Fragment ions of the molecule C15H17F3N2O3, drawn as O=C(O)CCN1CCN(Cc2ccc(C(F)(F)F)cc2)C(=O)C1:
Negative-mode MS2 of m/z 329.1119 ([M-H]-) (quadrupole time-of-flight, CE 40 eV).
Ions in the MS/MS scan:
70.0298 5
97.0411 3
145.0267 11
159.0429 100
166.0473 13
170.0213 2
180.0639 5
184.0384 9
186.0533 16
198.0530 3
199.0249 18
200.0328 5
213.0630 3
237.0831 3
239.0807 6
257.0915 3
Ion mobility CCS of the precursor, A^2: 177.0
